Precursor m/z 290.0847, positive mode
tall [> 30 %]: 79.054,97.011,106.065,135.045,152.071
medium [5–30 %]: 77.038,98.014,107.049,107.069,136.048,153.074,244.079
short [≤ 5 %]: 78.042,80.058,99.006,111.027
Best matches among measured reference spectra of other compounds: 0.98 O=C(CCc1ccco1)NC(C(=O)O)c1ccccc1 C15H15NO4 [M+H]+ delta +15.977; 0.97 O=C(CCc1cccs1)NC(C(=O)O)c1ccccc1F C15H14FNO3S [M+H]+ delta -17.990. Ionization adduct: [M+H]+. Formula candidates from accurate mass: C15H15NO3S (+0.6 ppm), C15H13ClFN3 (-2.7 ppm), C9H16N5O2PS (+4.1 ppm), C11H15NO8 (-8.1 ppm); 39 CHNOPSFCl formulas within 10 ppm. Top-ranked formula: C15H15NO3S. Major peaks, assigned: 244.079 C14H14NOS+, 152.071 C8H10NO2+, 135.045 C8H7O2+, 107.049 C7H7O+, 106.065 C7H8N+, 97.011 C5H5S+, 79.054 C6H7+, 77.038 C6H5+. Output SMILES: C(=O)(CCc1cccs1)NC(C(=O)O)c1ccccc1. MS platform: Bruker timsTOF Pro 2. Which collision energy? 20/40/60 eV combined. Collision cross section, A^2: 163.0.
